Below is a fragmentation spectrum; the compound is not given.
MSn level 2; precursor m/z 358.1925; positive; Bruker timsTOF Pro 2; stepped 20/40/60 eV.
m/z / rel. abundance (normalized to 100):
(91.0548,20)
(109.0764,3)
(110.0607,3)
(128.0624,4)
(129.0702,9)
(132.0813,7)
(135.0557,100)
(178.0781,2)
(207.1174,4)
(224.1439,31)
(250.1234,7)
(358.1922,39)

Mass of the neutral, [M+H]+ basis: 358.1925 - 1.0073 = 357.1852 Da
Formula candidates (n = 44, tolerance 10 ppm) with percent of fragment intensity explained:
C20H24FN3O2 -0.1 ppm, 100%
C23H23N3O +3.1 ppm, 100%
C17H25F2N3O3 -3.3 ppm, 78%
C13H21F2N9O +4.2 ppm, 100%
C20H27N3OS -6.3 ppm, 100%
Tie-break: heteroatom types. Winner C23H23N3O (+3.1 ppm, RDBE 14); runner-up C20H24FN3O2 needs more element kinds.
Product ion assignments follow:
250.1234 C17H16NO+, loss of C6H8N2
224.1439 C16H18N+, loss of C7H6N2O
207.1174 C16H15+, loss of C7H9N3O
135.0557 C7H7N2O+, loss of C16H17N
132.0813 C9H10N+, loss of C14H14N2O
129.0702 C10H9+, loss of C13H15N3O
128.0624 C10H8+, loss of C13H16N3O
91.0548 C7H7+, loss of C16H17N3O; benzyl/tropylium
The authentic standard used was 1-benzyl-N-(2-methylpyridin-4-yl)-1,2,3,4-tetrahydroisoquinoline-2-carboxamide, C23H23N3O, SMILES c1cccc2c1CCN(C(=O)Nc1ccnc(C)c1)C2Cc1ccccc1.
